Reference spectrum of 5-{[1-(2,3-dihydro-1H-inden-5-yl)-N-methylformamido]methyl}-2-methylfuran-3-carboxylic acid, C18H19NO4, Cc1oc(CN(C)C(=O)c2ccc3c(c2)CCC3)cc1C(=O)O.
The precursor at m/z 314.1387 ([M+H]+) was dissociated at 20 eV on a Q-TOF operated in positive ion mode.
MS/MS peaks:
145.0654 (I=100.0)[C10H9O+] 139.0396 (I=86.0)[C7H7O3+] 176.1075 (I=44.7)[C11H14NO+] 314.1394 (I=5.7)[C18H20NO4+] 121.0293 (I=4.3)[C7H5O2+] 188.1079 (I=3.4)[C12H14NO+]
